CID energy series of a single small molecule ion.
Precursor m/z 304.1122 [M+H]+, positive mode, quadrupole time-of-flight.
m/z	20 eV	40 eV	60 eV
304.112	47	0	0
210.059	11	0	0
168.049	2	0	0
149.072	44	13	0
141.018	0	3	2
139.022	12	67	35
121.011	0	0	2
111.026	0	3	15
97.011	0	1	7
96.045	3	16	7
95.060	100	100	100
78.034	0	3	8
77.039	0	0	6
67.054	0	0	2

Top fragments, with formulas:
210.059 C10H12NO2S+, 149.072 C8H9N2O+, 139.022 C7H7OS+, 111.026 C6H7S+, 95.060 C5H7N2+
Which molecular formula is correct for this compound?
C15H17N3O2S
Record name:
3-[(3-ethylthiophen-2-yl)formamido]-N-(pyridin-4-yl)propanamide
Structural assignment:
O=C(CCNC(=O)c1sccc1CC)Nc1ccncc1
